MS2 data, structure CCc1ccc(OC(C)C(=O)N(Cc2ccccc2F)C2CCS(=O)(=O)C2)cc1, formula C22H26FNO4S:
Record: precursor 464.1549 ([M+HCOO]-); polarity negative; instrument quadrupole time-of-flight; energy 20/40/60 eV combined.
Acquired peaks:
(113.004, 5)
(134.074, 6)
(149.097, 7) (C10H13O-)
(149.100, 8)
(175.077, 19)
(300.141, 100) (C18H19FNO2-)
(350.163, 9)
(418.151, 24) (C22H25FNO4S-)
Collision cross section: 206.8
